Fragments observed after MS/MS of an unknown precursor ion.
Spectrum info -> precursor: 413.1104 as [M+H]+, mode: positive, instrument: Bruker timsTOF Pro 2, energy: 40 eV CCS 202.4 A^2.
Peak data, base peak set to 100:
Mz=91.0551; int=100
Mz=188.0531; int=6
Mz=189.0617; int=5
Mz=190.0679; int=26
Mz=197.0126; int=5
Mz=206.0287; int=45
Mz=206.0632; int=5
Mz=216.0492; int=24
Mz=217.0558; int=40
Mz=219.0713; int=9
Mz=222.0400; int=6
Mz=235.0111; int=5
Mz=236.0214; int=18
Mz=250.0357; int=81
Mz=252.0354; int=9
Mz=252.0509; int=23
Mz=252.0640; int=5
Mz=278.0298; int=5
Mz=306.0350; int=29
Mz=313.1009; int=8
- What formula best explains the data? C20H20N4O2S2
- SMILES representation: Cc1nnsc1C(=O)Nc1sc2c(c1C(=O)NCc1ccccc1)CCCC2
